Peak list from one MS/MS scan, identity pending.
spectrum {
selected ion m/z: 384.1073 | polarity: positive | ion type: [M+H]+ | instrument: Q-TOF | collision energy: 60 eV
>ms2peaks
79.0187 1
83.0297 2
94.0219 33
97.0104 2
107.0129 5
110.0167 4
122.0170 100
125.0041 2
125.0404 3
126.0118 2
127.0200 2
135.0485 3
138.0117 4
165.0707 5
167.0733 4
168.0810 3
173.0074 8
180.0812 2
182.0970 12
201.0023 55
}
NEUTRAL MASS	383.0991
FORMULA	C21H18FNO3S
SMILES	CN(C(=O)c1cc(S(C)(=O)=O)ccc1F)c1ccccc1-c1ccccc1
